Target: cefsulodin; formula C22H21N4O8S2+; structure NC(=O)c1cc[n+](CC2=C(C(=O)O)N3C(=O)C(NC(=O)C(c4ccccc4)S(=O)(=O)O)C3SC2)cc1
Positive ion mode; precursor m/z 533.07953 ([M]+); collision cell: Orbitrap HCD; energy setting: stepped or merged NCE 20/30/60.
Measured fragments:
260.08138:999 123.05515:586[C6H7N2O+] 101.10729:423 156.01131:337[C6H6NO2S+] 174.05491:297[C10H8NO2+] 91.05375:156[C7H7+] 232.08652:138 256.02766:135[C10H10NO5S+] 204.08032:118 118.06442:114[C8H8N+] 205.07550:107 231.07852:96 100.02096:92[C4H6NS+] 185.03808:91[C7H9N2O2S+] 274.05341:66 246.05794:63 228.04753:62 146.05954:54[C9H8NO+] 250.09695:50
